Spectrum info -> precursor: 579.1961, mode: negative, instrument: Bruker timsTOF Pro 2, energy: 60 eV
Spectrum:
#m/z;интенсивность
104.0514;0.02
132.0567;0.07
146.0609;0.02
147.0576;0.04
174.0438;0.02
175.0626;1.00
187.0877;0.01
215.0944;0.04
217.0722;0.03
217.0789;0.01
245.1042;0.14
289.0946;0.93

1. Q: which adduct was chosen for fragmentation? [2M-H]-
2. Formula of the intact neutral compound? C13H14N4O4
3. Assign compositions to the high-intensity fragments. 289.0946 C13H13N4O4-, 245.1042 C12H13N4O2-, 215.0944 C11H11N4O-, 175.0626 C8H7N4O-, 132.0567 C7H6N3-
4. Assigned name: rac-(2R,3S)-3-(1-methyl-1H-1,2,3-benzotriazole-5-amido)oxolane-2-carboxylic acid
5. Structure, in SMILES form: Cn1nnc2cc(C(=O)NC3CCOC3C(=O)O)ccc21
